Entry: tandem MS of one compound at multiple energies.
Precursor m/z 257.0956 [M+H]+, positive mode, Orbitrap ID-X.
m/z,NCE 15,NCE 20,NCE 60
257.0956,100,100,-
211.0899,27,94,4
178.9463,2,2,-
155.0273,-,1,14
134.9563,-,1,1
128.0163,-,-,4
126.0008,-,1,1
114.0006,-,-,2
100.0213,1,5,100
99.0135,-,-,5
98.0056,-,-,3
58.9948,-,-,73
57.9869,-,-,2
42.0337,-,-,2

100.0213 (C4H6NS+) becomes the base peak at high energy, while 257.0956 (C11H17N2O3S+) holds that role at low energy.
FORMULA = C11H16N2O3S
SMILES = Cc1ncc(C(=O)NC(CC(C)C)C(=O)O)s1
